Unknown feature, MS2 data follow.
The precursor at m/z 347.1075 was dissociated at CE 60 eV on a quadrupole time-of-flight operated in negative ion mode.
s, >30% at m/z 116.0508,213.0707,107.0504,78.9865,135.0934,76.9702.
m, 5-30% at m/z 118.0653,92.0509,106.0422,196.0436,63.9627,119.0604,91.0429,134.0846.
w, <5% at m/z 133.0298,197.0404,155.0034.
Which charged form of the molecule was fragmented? [M-H]-
Neutral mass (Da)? 348.1144
Identify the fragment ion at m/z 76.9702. CHO2S-
Identify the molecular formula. C17H20N2O4S
Note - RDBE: 9
Notes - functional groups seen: amide; phenol; aniline nitrogen; sulfonamide; benzene ring
Proposed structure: c1cccc(C(C)NC(=O)Cc2cccc(O)c2)c1NS(C)(=O)=O
